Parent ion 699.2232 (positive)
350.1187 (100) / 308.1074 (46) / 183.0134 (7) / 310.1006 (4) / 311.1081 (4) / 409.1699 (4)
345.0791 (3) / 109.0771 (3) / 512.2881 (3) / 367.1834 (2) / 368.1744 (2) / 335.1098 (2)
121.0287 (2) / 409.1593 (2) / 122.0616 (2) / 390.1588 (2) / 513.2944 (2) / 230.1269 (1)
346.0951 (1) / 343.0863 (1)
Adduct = [2M+H]+
Formula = C16H19N3O4S
Fragments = 109.0771 C6H9N2+
Smiles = n1oc(C)nc1C1CCCN(C(=O)c2ccc(S(C)(=O)=O)cc2)C1
Instrument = Bruker timsTOF Pro 2
Collision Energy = stepped 20/40/60 eV
Ccs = 247.9
